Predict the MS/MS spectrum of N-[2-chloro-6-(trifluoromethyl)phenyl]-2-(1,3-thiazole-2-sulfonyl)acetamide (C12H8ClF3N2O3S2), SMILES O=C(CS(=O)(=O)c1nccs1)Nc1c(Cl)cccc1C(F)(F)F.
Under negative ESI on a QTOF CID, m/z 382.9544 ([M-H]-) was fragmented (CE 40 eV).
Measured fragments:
83.991;90.8 "C3H2NS-", 96.999;2.6, 98.007;100.0, 115.981;5.0, 161.969;63.5 "C4H4NO2S2-", 187.949;5.7 "C5H2NO3S2-", 218.995;6.1, 276.981;6.1
Collision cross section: 168.4
